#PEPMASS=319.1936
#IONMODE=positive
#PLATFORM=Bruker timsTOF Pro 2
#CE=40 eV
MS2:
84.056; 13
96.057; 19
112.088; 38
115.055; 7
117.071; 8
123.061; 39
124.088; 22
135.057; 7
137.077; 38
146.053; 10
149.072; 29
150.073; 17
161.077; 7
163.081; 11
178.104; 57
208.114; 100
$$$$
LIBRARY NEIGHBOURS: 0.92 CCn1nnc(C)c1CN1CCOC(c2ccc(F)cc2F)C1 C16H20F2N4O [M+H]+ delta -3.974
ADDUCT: [M+H]+
CANDIDATE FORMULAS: C19H27ClN2 (+0.1 ppm), C17H23FN4O (+2.3 ppm), C20H22N4 (+5.9 ppm); 17 CHNOPSFCl formulas within 10 ppm
FORMULA: C17H23FN4O
SMILES: CCn1nnc(C)c1CN1CCOC(c2ccc(F)c(C)c2)C1
